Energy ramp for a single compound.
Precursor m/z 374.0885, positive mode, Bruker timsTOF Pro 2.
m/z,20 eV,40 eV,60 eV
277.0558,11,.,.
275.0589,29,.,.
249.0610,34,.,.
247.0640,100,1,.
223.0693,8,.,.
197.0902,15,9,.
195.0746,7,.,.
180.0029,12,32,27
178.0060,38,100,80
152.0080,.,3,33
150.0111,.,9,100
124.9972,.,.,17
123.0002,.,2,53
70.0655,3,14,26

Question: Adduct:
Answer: [M+H]+
Question: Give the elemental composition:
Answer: C16H15ClF3N3O2
Question: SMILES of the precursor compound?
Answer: O=C(NCC(F)(F)F)C1CCCN1C(=O)c1[nH]c2ccccc2c1Cl
